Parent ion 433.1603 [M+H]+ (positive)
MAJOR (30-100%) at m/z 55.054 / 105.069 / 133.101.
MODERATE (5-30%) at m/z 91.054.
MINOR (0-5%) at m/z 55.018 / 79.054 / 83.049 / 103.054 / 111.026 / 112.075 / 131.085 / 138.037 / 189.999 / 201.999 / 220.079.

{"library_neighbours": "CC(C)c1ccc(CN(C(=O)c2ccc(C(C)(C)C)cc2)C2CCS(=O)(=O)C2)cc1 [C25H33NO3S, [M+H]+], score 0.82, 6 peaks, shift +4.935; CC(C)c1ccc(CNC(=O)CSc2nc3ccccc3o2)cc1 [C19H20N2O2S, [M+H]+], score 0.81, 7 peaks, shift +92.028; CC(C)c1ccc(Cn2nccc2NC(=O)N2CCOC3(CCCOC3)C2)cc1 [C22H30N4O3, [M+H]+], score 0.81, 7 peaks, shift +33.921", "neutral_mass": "432.1541", "candidate_formulas": "C25H24F4S (-1.1 ppm), C22H28N2O3S2 (-2.6 ppm), C15H33N2O6PS2 (+2.9 ppm); 109 CHNOPSFCl formulas within 5 ppm", "formula": "C22H28N2O3S2", "precursor_ion": "C22H29N2O3S2+", "fragments": "133.101 C10H13+, 105.069 C8H9+, 91.054 C7H7+, 83.049 C5H7O+, 55.054 C4H7+", "diagnostic_ions": "91.054 = benzyl/tropylium", "groups": "amide, sulfonamide, benzene ring, thiophene", "smiles": "CCc1ccc(C(C)NS(=O)(=O)c2cc3c(s2)CCN(C(=O)C2CCC2)C3)cc1", "name": "5-CYCLOBUTANECARBONYL-N-[1-(4-ETHYLPHENYL)ETHYL]-4H,5H,6H,7H-THIENO[3,2-C]PYRIDINE-2-SULFONAMIDE", "instrument": "Orbitrap ID-X", "collision_energy": "NCE 60"}
